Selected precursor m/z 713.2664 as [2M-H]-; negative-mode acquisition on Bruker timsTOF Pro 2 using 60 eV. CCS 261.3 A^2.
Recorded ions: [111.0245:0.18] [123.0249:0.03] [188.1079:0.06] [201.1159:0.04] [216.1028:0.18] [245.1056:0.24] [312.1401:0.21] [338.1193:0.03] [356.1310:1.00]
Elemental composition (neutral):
C20H20FNO4
Putative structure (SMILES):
O=C(O)C1CCN(C(=O)c2cccc(COc3cccc(F)c3)c2)CC1
